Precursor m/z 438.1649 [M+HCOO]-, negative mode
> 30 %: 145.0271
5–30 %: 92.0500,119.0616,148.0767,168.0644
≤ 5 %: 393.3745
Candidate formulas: C16H28ClN3O6 (+0.1 ppm), C20H22F3N3O2 (+0.7 ppm), C10H23F4N9OS (-3.9 ppm), C13H19F4N9O (+4.6 ppm), C15H25F2N5O3S (+5.3 ppm); 98 CHNOPSFCl formulas within 10 ppm. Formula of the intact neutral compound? C20H22F3N3O2. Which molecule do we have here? N-ethyl-4-[({[(1R)-1-[4-(trifluoromethyl)phenyl]ethyl]carbamoyl}amino)methyl]benzamide. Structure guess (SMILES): CCNC(=O)c1ccc(CNC(=O)NC(C)c2ccc(C(F)(F)F)cc2)cc1. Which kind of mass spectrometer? Bruker timsTOF Pro 2. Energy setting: 60 eV. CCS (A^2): 206.4.
